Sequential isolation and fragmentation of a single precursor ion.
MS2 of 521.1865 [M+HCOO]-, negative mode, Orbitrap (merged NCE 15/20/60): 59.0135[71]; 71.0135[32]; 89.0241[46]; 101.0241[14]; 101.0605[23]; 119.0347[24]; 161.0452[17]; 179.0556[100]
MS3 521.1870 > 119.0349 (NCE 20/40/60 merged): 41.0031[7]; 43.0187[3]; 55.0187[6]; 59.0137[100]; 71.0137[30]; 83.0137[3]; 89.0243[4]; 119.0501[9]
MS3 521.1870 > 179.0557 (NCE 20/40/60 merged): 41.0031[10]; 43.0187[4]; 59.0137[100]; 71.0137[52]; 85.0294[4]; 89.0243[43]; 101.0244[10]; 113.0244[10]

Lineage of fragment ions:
C22H33O14- -(C18H26O10)-> C4H7O4-
C22H33O14- -(C16H22O8)-> C6H11O6-
Q: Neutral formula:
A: C21H32O12
Q: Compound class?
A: Organic oxygen compounds > Organooxygen compounds > Carbohydrates and carbohydrate conjugates
Q: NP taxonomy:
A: Terpenoids > Monoterpenoids
Q: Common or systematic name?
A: Kanokoside A
Q: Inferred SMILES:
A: CC(C)CC(=O)OC1OC=C(COC2OC(CO)C(O)C(O)C2O)C2C3OC3C(O)(CO)C12
Q: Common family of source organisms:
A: Caprifoliaceae
